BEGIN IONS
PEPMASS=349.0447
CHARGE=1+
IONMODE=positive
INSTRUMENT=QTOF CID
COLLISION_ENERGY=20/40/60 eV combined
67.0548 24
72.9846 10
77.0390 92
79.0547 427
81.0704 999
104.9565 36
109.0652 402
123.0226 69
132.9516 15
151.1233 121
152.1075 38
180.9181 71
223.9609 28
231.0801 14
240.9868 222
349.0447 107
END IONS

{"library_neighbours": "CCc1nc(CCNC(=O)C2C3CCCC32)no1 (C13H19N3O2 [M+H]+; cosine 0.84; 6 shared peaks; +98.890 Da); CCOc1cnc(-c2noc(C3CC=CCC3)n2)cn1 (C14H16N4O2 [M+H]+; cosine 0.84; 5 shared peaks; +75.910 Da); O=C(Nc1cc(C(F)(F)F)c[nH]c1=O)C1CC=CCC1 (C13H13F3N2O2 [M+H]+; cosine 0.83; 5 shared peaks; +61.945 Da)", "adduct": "[M+H]+", "neutral_mass": "348.0369", "candidate_formulas": "C13H17ClN2O3S2 (+1.5 ppm), C11H13FN4O4S2 (+3.4 ppm), C10H9FN4O9 (+5.9 ppm), C11H16F3O5PS (-9.7 ppm); 141 CHNOPSFCl formulas within 10 ppm", "formula": "C13H17ClN2O3S2", "fragments": "240.9868 C6H10ClN2O2S2+; 151.1233 C9H15N2+; 109.0652 C7H9O+; 81.0704 C6H9+; 79.0547 C6H7+", "rdbe": "6", "groups": "amide; sulfonamide; thiophene; aryl chloride", "smiles": "O=C(NCCNS(=O)(=O)c1ccc(Cl)s1)C1CC1C1CC1"}
